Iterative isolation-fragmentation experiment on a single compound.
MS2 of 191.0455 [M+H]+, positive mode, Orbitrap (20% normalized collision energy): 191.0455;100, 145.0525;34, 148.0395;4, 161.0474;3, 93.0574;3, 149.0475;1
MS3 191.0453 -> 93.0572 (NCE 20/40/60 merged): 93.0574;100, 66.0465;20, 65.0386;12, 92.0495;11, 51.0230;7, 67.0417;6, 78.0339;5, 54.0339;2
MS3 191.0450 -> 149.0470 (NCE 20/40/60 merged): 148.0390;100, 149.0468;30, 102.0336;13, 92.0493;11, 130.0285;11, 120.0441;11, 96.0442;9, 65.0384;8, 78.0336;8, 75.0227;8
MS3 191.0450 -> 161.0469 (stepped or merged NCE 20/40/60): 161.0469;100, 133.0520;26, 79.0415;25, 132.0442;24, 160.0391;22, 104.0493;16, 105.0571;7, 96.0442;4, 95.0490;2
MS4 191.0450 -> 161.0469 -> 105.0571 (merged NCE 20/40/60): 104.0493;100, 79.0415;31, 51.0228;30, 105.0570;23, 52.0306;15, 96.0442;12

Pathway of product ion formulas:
C9H7N2O3+ -(CNO)-> C8H7NO2+
C9H7N2O3+ -(NO)-> C9H7NO2+ -(C2O2)-> C7H7N+
Q: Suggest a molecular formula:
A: C9H6N2O3
Q: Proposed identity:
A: Nitroxoline
Q: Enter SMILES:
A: O=[N+]([O-])c1ccc(O)c2ncccc12
